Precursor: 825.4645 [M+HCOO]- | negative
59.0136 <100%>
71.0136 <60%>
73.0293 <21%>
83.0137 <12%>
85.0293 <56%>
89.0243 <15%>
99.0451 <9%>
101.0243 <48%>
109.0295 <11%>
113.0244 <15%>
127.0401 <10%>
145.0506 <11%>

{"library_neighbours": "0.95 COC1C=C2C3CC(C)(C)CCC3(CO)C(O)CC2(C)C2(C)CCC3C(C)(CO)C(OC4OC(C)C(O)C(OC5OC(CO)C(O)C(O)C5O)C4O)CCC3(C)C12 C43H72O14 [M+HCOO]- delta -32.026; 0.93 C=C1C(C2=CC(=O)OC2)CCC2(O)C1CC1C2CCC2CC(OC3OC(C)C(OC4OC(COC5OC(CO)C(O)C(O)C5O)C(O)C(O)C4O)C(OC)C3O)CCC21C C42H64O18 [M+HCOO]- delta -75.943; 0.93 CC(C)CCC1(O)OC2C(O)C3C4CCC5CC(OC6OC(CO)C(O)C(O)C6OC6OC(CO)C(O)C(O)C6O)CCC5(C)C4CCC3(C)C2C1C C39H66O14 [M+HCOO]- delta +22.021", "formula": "C42H68O13", "diagnostic_ions": "113.0244 = hexuronic-acid or hexose ring fragment; 59.0136 = acetate or sugar cross-ring ion", "class": "Lipids and lipid-like molecules / Prenol lipids", "name": "saikosaponin B", "smiles": "CC1OC(OC2CCC3(C)C(CCC4(C)C3C=CC3=C5CC(C)(C)CCC5(CO)C(O)CC34C)C2(C)CO)C(O)C(OC2OC(CO)C(O)C(O)C2O)C1O", "instrument": "Orbitrap ID-X", "collision_energy": "NCE 60"}
